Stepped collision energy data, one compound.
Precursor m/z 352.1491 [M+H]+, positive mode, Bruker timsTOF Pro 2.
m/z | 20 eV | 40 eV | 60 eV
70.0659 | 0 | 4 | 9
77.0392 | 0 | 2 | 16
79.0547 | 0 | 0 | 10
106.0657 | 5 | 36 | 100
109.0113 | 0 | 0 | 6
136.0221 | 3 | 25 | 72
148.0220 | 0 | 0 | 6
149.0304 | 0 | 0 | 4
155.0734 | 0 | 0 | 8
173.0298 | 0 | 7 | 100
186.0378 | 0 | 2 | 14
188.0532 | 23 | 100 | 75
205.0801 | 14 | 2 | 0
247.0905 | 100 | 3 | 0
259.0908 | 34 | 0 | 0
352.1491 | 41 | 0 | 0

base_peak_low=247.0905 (C13H15N2OS+); base_peak_high=173.0298 (C10H7NS+)
Fragment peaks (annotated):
259.0908 C14H15N2OS+, 247.0905 C13H15N2OS+, 205.0801 C11H13N2S+, 188.0532 C11H10NS+, 186.0378 C11H8NS+, 173.0298 C10H7NS+, 136.0221 C7H6NS+, 106.0657 C7H8N+
Molecular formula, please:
C20H21N3OS
Structural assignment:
O=C(CCNc1ccccc1)N1CCCC1c1nc2ccccc2s1
